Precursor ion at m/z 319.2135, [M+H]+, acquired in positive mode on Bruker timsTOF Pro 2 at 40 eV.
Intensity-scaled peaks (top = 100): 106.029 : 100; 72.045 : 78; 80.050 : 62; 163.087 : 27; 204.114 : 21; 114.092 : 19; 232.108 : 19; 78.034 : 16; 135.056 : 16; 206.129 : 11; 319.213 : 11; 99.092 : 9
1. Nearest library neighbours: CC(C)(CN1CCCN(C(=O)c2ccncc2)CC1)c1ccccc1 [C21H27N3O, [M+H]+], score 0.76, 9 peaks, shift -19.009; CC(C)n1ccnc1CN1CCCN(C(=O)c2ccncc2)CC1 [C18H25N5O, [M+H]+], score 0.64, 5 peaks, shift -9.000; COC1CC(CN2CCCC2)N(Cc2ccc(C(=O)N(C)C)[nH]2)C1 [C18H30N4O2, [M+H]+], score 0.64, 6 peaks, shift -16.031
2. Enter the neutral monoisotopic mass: 318.2056
3. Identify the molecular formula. C17H26N4O2
4. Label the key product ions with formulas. 204.114 C11H14N3O+; 163.087 C9H11N2O+; 106.029 C6H4NO+; 80.050 C5H6N+; 72.045 C3H6NO+
5. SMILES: C1CN(C(=O)N(CC)C(C)C)CCCN1C(=O)c1ccncc1
